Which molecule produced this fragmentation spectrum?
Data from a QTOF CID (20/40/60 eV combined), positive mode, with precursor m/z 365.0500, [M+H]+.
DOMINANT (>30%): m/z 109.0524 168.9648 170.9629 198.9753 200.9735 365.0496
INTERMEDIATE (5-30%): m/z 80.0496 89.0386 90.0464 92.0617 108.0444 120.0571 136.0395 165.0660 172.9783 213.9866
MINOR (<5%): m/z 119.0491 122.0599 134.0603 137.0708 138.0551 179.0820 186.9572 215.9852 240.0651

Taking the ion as [M+H]+, the neutral mass is 365.0500 - 1.0073 = 364.0427 Da.
The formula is C16H17BrN2O3 (+1.3 ppm, RDBE 9).
Reading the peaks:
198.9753 C8H8BrO+, loss of C8H10N2O2
168.9648 C7H6Br+, loss of C9H12N2O3
165.0660 C8H9N2O2+, loss of C8H9BrO
136.0395 C7H6NO2+, loss of C9H12BrNO
109.0524 C6H7NO+, loss of C10H11BrNO2
92.0617 C7H8+, loss of C9H10BrN2O3
90.0464 C7H6+, loss of C9H12BrN2O3
89.0386 C7H5+, loss of C9H13BrN2O3
80.0496 C5H6N+, loss of C11H12BrNO3
It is N-[(5-bromo-2-methoxyphenyl)methyl]-N,1-dimethyl-2-oxo-1,2-dihydropyridine-4-carboxamide, C16H17BrN2O3; SMILES string COc1ccc(Br)cc1CN(C)C(=O)c1ccn(C)c(=O)c1.
